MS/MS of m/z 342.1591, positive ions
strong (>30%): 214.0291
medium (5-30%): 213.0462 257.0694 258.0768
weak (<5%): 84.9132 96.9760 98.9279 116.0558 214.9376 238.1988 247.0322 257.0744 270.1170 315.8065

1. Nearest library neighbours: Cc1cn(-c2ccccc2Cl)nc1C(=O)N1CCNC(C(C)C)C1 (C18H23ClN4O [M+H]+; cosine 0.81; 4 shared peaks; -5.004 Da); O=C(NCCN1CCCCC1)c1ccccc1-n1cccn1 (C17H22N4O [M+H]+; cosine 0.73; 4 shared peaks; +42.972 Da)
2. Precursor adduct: [M+H]+
3. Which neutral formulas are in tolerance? C14H23N5O3S (-1.0 ppm), C15H24N3O4P (+4.0 ppm), C14H20FN5O4 (+5.5 ppm); 45 CHNOPSFCl formulas within 10 ppm
4. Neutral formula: C14H23N5O3S
5. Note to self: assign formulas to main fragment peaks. 257.0694 C9H13N4O3S+, 214.0291 C7H8N3O3S+
6. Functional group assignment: amide, tertiary amine, sulfonamide, piperazine, pyrazole
7. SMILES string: c1(C(=O)N2CCN(CC)CC2C)cc2n(n1)CCN(C)S2(=O)=O
8. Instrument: Bruker timsTOF Pro 2
9. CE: 40 eV
10. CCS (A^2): 208.6
